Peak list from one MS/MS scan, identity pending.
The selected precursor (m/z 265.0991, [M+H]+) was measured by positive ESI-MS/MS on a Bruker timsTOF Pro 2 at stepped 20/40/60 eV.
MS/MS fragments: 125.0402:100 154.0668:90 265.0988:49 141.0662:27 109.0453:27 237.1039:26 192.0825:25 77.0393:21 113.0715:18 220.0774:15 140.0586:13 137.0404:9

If [M+H]+ is correct, the neutral compound is 265.0991 - 1.0073 = 264.0918 Da.
The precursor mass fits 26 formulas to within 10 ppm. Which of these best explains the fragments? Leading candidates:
C13H13FN2O3 +3.0 ppm, 94%
C8H14ClFN6O +6.3 ppm, 84%
C7H14FN6O2P +6.9 ppm, 96%
C10H17FN2O3S -9.7 ppm, 81%
Tie-break: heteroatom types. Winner C13H13FN2O3 (+3.0 ppm, RDBE 8); runner-up C7H14FN6O2P needs more element kinds.
Can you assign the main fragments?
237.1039 C12H14FN2O2+, loss of carbon monoxide (CO)
220.0774 C12H11FNO2+, loss of formamide (or NH3 + CO) (CH3NO)
192.0825 C11H11FNO+, loss of C2H3NO2
154.0668 C8H9FNO+, loss of C5H5NO2
141.0662 C6H9N2O2+, loss of C7H5FO
140.0586 C6H8N2O2+, loss of C7H6FO
125.0402 C7H6FO+, loss of C6H8N2O2
113.0715 C5H9N2O+, loss of C8H5FO2
109.0453 C7H6F+, loss of C6H8N2O3; fluorobenzyl
Interpreted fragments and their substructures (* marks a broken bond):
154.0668 *NC(*)Cc1ccc(O)c(F)c1
141.0662 *C1NC(=O)C2(CC2)NC1=O
140.0586 *C1NC(=O)C2(CC2)NC1=O
125.0402 *Cc1ccc(O)c(F)c1
Output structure O=C1NC(Cc2ccc(O)c(F)c2)C(=O)NC12CC2, formula C13H13FN2O3.
